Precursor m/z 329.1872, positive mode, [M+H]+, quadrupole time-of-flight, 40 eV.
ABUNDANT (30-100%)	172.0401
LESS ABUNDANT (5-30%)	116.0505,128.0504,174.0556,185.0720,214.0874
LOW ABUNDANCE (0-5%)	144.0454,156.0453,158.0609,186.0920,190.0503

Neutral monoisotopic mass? 328.1787
Assign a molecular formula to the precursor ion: C19H25N2O3+
For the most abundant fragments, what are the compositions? 214.0874 C13H12NO2+, 185.0720 C11H9N2O+, 174.0556 C10H8NO2+, 172.0401 C10H6NO2+, 128.0504 C9H6N+, 116.0505 C8H6N+
State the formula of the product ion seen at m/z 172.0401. C10H6NO2+
Fragment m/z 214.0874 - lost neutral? C6H13NO
Composition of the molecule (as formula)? C19H24N2O3
Calc. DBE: 9
Which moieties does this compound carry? amide; alcohol; benzene ring; pyridine
Resolved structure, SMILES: CCCOc1nc2ccccc2cc1C(=O)N(C)CC1CC(O)C1
